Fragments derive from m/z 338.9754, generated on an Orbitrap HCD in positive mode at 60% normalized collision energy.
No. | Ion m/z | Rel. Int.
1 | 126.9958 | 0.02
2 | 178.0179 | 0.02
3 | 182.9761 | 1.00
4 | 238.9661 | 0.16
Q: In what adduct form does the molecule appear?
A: [M+H]+
Q: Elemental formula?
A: C14H8Cl2N2O2S
Q: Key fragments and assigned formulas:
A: 238.9661 C11H5Cl2O2+, 182.9761 C9H5Cl2+
Q: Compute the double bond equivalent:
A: 11
Q: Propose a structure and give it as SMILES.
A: c1(C(=O)Nc2nccs2)ccc(-c2ccc(Cl)cc2Cl)o1
Q: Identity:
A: 5-(2,4-dichlorophenyl)-N-(1,3-thiazol-2-yl)furan-2-carboxamide
